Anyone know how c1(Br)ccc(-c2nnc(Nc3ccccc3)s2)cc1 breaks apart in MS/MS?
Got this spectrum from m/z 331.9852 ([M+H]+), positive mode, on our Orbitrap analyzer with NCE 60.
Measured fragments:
strong (>30%): 92.0490 109.0103 180.9521 65.0382 124.0212 118.0521
medium (5-30%): 182.9551 93.0569 136.0213 80.0490 196.9709 151.0321 172.9596 119.0600 97.0101 150.0245
weak (<5%): 95.0488 94.0410 91.0537 331.9858
